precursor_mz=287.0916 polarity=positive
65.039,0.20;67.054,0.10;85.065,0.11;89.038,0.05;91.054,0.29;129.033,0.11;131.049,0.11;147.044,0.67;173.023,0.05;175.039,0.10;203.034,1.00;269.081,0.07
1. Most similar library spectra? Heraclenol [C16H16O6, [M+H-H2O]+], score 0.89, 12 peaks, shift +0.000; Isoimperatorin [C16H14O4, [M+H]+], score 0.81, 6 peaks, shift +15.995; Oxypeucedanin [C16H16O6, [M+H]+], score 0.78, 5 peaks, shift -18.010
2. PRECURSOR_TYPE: [M+H]+
3. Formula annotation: C16H14O5
4. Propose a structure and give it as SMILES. CC1(C)OC1COc1c2occc2cc2ccc(=O)oc12
5. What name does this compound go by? Heraclenin
6. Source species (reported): Prangos uloptera, Ammi majus, Stauranthus perforatus, Phebalium filifolium and 14 more
7. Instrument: Orbitrap ID-X, MSn scans merged into one pseudo-MS2
8. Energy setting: merged NCE 15/20/40/60
